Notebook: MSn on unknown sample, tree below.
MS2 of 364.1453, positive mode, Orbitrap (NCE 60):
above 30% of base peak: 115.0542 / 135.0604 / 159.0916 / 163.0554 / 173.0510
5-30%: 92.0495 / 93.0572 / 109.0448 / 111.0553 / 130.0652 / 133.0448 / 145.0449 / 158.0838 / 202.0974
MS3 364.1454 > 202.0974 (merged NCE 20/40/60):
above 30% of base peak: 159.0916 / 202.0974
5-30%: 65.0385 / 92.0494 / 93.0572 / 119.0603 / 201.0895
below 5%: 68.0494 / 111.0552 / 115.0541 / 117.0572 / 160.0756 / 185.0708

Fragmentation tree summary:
C21H19FN3O2+ -(C10H7FO)-> C11H12N3O+
Q: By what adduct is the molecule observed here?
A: [M+H]+
Q: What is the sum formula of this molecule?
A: C21H18FN3O2
Q: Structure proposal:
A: Cc1ccnc(Oc2ccc(NC(=O)C3CC3c3ccc(F)cc3)cc2)n1
